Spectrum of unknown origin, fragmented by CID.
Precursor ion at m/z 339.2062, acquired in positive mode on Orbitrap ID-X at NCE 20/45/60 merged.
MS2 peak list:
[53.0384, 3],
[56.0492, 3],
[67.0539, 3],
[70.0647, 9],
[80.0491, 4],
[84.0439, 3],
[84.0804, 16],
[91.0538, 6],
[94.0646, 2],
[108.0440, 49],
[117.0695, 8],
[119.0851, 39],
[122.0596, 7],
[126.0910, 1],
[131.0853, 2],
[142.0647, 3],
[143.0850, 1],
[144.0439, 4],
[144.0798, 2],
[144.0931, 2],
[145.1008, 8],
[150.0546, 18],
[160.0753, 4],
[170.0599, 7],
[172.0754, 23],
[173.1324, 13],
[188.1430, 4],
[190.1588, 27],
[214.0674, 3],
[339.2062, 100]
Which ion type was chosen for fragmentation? [M+H]+
neutral_monoisotopic_mass: 338.1994
Elemental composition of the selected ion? C21H27N2O2+
Annotated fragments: 190.1588 C13H20N+, 119.0851 C9H11+, 108.0440 C6H6NO+
Note: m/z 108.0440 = C6H6NO+
How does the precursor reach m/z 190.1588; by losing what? C8H7NO2
Motif-indicating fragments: 91.0538 = benzyl/tropylium; 84.0804 = tetrahydropyridinium (piperidine type)
Predicted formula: C21H26N2O2
Rings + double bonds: 10
Substructure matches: amide, benzene ring, pyridine, piperidine
Inferred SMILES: C1CCC(c2ccc(CC)cc2)CN1C(=O)CCc1ccc(=O)[nH]c1
What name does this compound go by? 5-{3-[3-(4-ethylphenyl)piperidin-1-yl]-3-oxopropyl}-1,2-dihydropyridin-2-one
